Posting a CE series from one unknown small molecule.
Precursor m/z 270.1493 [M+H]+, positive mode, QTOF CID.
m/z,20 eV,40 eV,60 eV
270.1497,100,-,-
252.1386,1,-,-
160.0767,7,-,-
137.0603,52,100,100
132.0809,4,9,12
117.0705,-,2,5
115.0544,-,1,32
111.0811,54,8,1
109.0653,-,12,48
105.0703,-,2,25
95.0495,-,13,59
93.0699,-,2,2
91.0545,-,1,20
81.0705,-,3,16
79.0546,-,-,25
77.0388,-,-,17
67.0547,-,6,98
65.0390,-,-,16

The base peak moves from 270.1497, C17H20NO2+, at the lowest energy to 137.0603, C8H9O2+, at the highest.
FRAGMENTS	137.0603 C8H9O2+, 132.0809 C9H10N+, 115.0544 C9H7+, 111.0811 C7H11O+, 109.0653 C7H9O+, 105.0703 C8H9+, 95.0495 C6H7O+, 91.0545 C7H7+
FORMULA	C17H19NO2
SMILES	o1c(C)c(C)c(C(=O)Nc2ccc3c(c2)CCC3)c1C
NAME	N-(2,3-dihydro-1H-inden-5-yl)-2,4,5-trimethylfuran-3-carboxamide
